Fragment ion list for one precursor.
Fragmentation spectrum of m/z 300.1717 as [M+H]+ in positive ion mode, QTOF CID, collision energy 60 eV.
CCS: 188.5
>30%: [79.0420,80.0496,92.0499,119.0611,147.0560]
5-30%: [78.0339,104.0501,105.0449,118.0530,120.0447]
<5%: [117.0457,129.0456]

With [M+H]+ as the ion type, we get M = 300.1717 - 1.0073 = 299.1644.
Exam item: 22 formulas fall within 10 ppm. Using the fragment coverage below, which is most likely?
C17H21N3O2 +3.5 ppm, 100%
C12H22ClN7 +6.4 ppm, 93%
C10H18FN9O +8.7 ppm, 99%
Result: C17H21N3O2 (+3.5 ppm, RDBE 9). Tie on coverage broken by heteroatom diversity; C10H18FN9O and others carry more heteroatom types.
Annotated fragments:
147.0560 C8H7N2O+, loss of C9H15NO
119.0611 C7H7N2+, loss of C10H15NO2
118.0530 C7H6N2+, loss of C10H16NO2
92.0499 C6H6N+, loss of C11H16N2O2
80.0496 C5H6N+, loss of C12H16N2O2
79.0420 C5H5N+, loss of C12H17N2O2
78.0339 C5H4N+, loss of C12H18N2O2
Candidate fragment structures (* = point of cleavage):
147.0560 *c1cc(-c2ccncc2)on1
80.0496 *c1ccncc1
79.0420 *c1ccncc1
78.0339 *c1ccncc1
In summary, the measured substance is CC1(C)CCCCC1NC(=O)c1cc(-c2ccncc2)on1, of composition C17H21N3O2.
